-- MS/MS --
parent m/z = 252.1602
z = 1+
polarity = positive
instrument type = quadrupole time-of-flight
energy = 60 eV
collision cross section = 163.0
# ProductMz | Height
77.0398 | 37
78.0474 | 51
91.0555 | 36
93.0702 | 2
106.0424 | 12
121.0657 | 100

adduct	[M+H]+
formula	C14H21NO3
smiles	COc1ccc(CNCC2(O)CCOCC2)cc1
